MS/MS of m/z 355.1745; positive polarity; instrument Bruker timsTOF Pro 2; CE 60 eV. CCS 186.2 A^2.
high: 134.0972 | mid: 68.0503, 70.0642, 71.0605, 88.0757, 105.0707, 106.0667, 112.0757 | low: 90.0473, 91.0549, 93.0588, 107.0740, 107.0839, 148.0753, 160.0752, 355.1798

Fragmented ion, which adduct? [M+Na]+. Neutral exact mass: 332.1848. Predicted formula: C17H24N4O3. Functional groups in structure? amide; methoxy; tertiary amine; benzene ring. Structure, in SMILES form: COCCN(CC(=O)Nc1cccc(C)c1C)Cc1nc(C)no1. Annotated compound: N-(2,3-dimethylphenyl)-2-[(2-methoxyethyl)[(3-methyl-1,2,4-oxadiazol-5-yl)methyl]amino]acetamide.
